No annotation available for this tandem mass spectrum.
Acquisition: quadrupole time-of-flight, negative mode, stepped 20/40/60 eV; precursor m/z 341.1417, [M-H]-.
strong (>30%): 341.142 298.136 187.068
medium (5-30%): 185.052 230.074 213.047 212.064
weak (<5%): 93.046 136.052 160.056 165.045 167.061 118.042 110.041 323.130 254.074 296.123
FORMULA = C18H19FN4O2
SMILES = NC(=O)C1CCN(C(=O)c2cccnc2Nc2cccc(F)c2)CC1
NAME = 1-{2-[(3-fluorophenyl)amino]pyridine-3-carbonyl}piperidine-4-carboxamide
